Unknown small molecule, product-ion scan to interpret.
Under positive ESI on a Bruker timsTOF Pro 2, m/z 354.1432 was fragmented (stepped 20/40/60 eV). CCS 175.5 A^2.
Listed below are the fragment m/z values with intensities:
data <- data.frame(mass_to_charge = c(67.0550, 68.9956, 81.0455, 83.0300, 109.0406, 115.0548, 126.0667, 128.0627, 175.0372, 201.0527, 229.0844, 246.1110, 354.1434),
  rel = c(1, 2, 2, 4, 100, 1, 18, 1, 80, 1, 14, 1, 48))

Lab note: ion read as [M+H]+, so M = 354.1432 - 1.0073 = 353.1359 Da.
68 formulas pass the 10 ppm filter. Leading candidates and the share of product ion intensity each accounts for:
C12H16FN9O3 -0.3 ppm, 100%
C10H18F3N9S +0.4 ppm, 100%
C14H19F4N3O3 -0.9 ppm, 100%
C17H18F3N3O2 +2.3 ppm, 100%
Fragment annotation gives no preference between C17H18F3N3O2 and C12H16FN9O3; C17H18F3N3O2 is the formula (+2.3 ppm, RDBE 9).
Taking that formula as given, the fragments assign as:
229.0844 C12H12F3O+, loss of C5H7N3O
175.0372 C8H6F3O+, loss of C9H13N3O
126.0667 C5H8N3O+, loss of C12H11F3O
Assign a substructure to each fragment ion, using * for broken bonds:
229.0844 *CC1(c2cccc(OC(F)(F)F)c2)CCC1
126.0667 *NC(=O)c1n[nH]cc1C
The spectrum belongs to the C17H18F3N3O2 compound Cc1c[nH]nc1C(=O)NCC1(c2cccc(OC(F)(F)F)c2)CCC1.
